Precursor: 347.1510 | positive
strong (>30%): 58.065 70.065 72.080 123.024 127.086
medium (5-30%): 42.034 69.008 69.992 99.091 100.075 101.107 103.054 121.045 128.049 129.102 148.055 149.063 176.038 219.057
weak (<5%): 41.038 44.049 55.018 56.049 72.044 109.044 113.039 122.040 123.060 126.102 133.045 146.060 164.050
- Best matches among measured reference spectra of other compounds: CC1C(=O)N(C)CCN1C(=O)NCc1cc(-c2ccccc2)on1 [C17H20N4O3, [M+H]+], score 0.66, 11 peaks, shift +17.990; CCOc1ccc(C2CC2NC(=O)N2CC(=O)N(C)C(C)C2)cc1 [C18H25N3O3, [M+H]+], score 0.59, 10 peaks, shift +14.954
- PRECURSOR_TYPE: [M+H]+
- Possible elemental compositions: C17H19FN4O3 (-1.1 ppm), C11H20FN8O2P (+1.8 ppm), C12H28ClFN4S2 (+2.7 ppm), C12H22N6O4S (+4.0 ppm); 37 CHNOPSFCl formulas within 5 ppm
- From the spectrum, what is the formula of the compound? C17H19FN4O3
- Major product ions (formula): 127.086 C6H11N2O+; 72.080 C4H10N+; 70.065 C4H8N+; 58.065 C3H8N+; 42.034 C2H4N+
- Structure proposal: Cc1c(NC(=O)N2CC(=O)N(C)C(C)C2)noc1-c1ccccc1F
- Which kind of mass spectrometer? Orbitrap ID-X
- CE: NCE 60
